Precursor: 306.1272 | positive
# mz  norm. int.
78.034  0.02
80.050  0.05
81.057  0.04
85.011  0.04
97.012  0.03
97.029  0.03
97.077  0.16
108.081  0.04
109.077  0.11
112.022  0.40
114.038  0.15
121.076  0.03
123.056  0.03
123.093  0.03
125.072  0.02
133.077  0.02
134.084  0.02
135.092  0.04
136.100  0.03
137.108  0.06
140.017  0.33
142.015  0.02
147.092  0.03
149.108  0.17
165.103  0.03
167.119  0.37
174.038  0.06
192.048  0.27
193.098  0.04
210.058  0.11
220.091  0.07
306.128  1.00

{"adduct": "[M+NH4]+", "candidate_formulas": "C15H16N2O2S (+0.4 ppm), C15H13FN2O3 (+8.2 ppm), C7H12F4N6O2 (-8.4 ppm), C10H22FO4PS (-9.3 ppm); 44 CHNOPSFCl formulas within 10 ppm", "formula": "C15H16N2O2S", "smiles": "Cc1cc(O)ccc1NC(=O)CCSc1ccccn1", "name": "N-(4-hydroxy-2-methylphenyl)-3-(pyridin-2-ylsulfanyl)propanamide", "instrument": "Bruker timsTOF Pro 2", "collision_energy": "20/40/60 eV combined", "ccs": "176.6"}
